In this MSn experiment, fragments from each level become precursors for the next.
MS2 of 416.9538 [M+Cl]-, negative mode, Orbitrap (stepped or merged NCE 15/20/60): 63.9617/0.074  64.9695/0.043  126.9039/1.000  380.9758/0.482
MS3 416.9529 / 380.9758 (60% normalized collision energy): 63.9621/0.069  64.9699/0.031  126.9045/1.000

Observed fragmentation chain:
C11H15ClIN2O3S-, minus ClH gives C11H14IN2O3S-
Question: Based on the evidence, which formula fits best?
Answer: C11H15IN2O3S
Question: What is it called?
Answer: N-[(3-iodophenyl)methyl]morpholine-4-sulfonamide
Question: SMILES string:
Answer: O=S(=O)(NCc1cccc(I)c1)N1CCOCC1
